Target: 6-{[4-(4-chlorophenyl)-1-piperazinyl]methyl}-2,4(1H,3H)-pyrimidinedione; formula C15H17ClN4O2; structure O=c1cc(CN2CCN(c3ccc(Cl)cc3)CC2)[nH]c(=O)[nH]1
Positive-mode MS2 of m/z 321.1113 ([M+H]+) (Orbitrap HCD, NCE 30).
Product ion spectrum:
peaks <- data.frame(moz = c(70.0652, 119.0732, 125.0712, 151.0505, 154.0421, 166.0423, 168.0772, 188.9733, 193.0532, 194.0609, 194.0928, 195.0688, 196.0766, 197.0844, 209.0845, 261.0788, 262.0746, 278.1059, 304.0856, 321.1119),
  h = c(6, 8, 6, 23, 100, 5, 17, 12, 9, 41, 16, 3, 72, 8, 31, 3, 8, 3, 13, 63),
  label = c("C4H8N+", "C8H9N+", NA, "C7H7N2O2+", "C8H9ClN+", "C9H9ClN+", "C7H10N3O2+", NA, "C10H10ClN2+", NA, "C9H12N3O2+", "C10H12ClN2+", NA, "C10H14ClN2+", "C11H14ClN2+", NA, NA, NA, "C15H15ClN3O2+", "C15H18ClN4O2+"))
